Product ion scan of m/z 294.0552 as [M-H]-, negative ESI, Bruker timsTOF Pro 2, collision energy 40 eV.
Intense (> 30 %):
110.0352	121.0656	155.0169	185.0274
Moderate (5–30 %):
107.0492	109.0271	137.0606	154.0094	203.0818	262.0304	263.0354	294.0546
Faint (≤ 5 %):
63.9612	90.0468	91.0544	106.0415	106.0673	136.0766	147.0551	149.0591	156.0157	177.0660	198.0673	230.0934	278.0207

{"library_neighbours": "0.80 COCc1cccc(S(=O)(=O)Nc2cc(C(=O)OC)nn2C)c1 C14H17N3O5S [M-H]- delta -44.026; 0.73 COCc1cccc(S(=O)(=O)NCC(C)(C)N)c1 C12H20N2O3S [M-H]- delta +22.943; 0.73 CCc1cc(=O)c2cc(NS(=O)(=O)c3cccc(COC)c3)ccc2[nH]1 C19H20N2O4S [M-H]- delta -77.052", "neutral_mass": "295.0627", "candidate_formulas": "C15H10ClN5 (0.0 ppm), C12H13N3O4S (-0.7 ppm), C8H17F3NO3PS (+2.0 ppm), C7H14ClN7O2S (+2.2 ppm), C9H11F6NO3 (-6.2 ppm); 52 CHNOPSFCl formulas within 10 ppm", "formula": "C12H13N3O4S", "precursor_ion": "C12H12N3O4S-", "fragments": "263.0354 C11H9N3O3S-; 185.0274 C8H9O3S-; 155.0169 C7H7O2S-; 121.0656 C8H9O-; 110.0352 C4H4N3O-", "smiles": "O(C)Cc1cccc(S(=O)(=O)Nc2ccc(O)nn2)c1", "name": "N-(6-hydroxypyridazin-3-yl)-3-(methoxymethyl)benzene-1-sulfonamide"}
